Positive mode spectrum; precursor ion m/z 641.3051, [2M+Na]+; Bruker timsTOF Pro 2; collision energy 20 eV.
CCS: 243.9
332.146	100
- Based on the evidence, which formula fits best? C16H23NO5
- What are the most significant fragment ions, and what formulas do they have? 332.146 C16H23NNaO5+
